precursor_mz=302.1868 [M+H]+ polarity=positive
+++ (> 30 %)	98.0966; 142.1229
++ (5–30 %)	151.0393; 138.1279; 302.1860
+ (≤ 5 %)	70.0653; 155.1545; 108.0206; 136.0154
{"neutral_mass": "301.1790", "formula": "C17H23N3O2", "rdbe": "8", "smiles": "OCCC1CCCCN1Cc1nnc(Cc2ccccc2)o1", "name": "2-{1-[(5-benzyl-1,3,4-oxadiazol-2-yl)methyl]piperidin-2-yl}ethan-1-ol", "instrument": "Bruker timsTOF Pro 2", "collision_energy": "20/40/60 eV combined", "ccs": "171.3"}
